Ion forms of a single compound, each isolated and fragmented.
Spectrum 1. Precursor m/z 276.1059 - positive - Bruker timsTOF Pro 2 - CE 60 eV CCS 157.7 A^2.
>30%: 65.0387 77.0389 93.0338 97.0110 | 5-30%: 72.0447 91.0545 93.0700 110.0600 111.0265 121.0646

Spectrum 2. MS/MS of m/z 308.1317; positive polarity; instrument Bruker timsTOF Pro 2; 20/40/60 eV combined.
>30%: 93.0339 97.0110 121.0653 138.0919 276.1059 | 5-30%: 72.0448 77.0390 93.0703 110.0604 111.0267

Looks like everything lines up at 307.1248 from 276.1059 as [M+H-CH3OH]+; 307.1244 from 308.1317 as [M+H]+ neutral.
What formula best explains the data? C16H21NO3S. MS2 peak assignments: from the [M+H]+ precursor, 276.1059 C15H18NO2S+; 138.0919 C8H12NO+; 121.0653 C8H9O+; 97.0110 C5H5S+; 93.0339 C6H5O+. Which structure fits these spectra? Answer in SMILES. COC(=O)C1C2CCC(C2)C1NC(=O)CCc1ccsc1.
